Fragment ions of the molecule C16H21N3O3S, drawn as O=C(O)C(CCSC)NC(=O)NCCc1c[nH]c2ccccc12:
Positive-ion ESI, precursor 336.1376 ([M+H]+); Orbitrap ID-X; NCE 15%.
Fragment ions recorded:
LARGE [30-100%] at m/z 150.058 [C5H12NO2S+].
MEDIUM [5-30%] at m/z 104.053 [C4H10NS+] 133.032 [C5H9O2S+] 187.087 [C11H11N2O+].
SMALL [0-5%] at m/z 144.080 [C10H10N+] 336.138 [C16H22N3O3S+].
